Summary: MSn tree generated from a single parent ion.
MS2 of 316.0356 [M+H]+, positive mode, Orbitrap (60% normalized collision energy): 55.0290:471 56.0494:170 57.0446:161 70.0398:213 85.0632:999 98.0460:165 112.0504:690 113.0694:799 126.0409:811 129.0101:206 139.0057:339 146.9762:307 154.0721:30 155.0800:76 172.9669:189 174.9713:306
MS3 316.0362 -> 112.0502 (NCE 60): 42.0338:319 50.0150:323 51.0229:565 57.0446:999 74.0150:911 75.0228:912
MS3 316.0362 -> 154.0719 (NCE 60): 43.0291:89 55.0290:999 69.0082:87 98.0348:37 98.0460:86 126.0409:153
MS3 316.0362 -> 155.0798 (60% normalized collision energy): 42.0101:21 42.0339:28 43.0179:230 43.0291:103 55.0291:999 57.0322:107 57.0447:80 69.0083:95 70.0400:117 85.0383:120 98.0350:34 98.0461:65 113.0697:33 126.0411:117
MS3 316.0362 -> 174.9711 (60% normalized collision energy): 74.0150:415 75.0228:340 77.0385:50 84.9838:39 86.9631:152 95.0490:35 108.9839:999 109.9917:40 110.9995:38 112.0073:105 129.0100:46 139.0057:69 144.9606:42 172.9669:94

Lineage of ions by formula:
C11H12Cl2N5O2+ -(C6H4Cl2O)-> C5H8N5O+
C11H12Cl2N5O2+ -(C6H3Cl2O)-> C5H9N5O+
C11H12Cl2N5O2+ -(C4H7N5O)-> C7H5Cl2O+
- MolecularFormula: C11H11Cl2N5O2
- Write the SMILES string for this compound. CCn1nnc(NC(=O)COc2ccc(Cl)cc2Cl)n1
